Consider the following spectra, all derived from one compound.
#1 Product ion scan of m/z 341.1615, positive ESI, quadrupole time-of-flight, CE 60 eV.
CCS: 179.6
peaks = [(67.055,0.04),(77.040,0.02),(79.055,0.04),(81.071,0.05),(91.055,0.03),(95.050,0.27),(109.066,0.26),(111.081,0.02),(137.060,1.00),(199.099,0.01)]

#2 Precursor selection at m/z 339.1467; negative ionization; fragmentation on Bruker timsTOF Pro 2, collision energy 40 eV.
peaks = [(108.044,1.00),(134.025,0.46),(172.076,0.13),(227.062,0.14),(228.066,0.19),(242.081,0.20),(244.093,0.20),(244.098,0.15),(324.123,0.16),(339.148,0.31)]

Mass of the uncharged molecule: 340.1542 from 341.1615 as [M+H]+, 340.1540 from 339.1467 as [M-H]-.
Formula: C18H20N4O3
Fragments: from the [M-H]- precursor, 324.123 C17H16N4O3-, 242.081 C14H12NO3-, 228.066 C13H10NO3-, 134.025 C7H4NO2-, 108.044 C6H6NO-
Smiles: Cc1oc(C)c(C(=O)Nc2cccc(OCCn3cncn3)c2)c1C
